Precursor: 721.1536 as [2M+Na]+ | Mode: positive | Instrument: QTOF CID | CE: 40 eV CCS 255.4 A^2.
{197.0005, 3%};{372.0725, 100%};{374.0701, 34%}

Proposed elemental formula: C16H16ClN3O4
Assign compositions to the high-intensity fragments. 197.0005 C9H6ClO3+
Structure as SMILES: Cc1nc(C2CCCN2C(=O)c2cc(Cl)c3c(c2)OCCO3)no1
